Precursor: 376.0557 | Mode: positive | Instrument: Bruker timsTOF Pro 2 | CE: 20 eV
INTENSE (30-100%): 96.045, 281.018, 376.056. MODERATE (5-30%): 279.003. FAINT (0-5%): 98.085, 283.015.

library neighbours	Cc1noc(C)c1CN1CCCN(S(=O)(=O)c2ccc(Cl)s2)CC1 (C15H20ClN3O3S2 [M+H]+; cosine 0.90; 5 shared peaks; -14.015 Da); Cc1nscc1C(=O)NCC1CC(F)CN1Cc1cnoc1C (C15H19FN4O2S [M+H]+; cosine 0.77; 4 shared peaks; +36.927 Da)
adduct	[M+H]+
formula	C14H18ClN3O3S2
fragments	281.018 C9H14ClN2O2S2+; 279.003 C9H12ClN2O2S2+; 98.085 C5H10N2+; 96.045 C5H6NO+
smiles	Cc1ncc(CN2CCCN(S(=O)(=O)c3ccc(Cl)s3)CC2)o1
name	1-[(5-chlorothiophen-2-yl)sulfonyl]-4-[(2-methyl-1,3-oxazol-5-yl)methyl]-1,4-diazepane
